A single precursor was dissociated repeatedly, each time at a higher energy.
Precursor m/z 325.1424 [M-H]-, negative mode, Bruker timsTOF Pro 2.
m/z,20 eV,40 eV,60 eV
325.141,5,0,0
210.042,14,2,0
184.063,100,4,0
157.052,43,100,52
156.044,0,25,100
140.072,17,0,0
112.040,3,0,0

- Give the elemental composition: C16H18N6O2
- Top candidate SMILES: N#Cc1cccnc1-n1cc(NC(=O)NCCC2(O)CCC2)cn1
- Putative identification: 1-[1-(3-cyanopyridin-2-yl)-1H-pyrazol-4-yl]-3-[2-(1-hydroxycyclobutyl)ethyl]urea
